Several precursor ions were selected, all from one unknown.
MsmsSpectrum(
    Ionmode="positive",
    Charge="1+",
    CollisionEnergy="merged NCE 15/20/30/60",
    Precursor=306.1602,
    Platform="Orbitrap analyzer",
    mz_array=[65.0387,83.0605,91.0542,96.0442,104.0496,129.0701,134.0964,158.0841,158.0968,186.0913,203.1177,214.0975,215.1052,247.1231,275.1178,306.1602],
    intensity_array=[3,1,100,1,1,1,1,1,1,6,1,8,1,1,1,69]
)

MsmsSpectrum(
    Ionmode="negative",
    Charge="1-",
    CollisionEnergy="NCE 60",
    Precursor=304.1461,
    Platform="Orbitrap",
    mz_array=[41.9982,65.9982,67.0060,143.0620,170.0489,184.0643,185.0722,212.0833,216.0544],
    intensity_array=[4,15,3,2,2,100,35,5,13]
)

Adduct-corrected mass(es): 305.1529 from 306.1602 as [M+H]+, 305.1534 from 304.1461 as [M-H]-.
1. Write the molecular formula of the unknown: C19H19N3O
2. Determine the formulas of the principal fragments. from the [M+H]+ precursor, 214.0975 C12H12N3O+, 91.0542 C7H7+
3. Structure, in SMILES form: CN(Cc1ccccc1)Cc1cc(=O)nc(-c2ccccc2)[nH]1
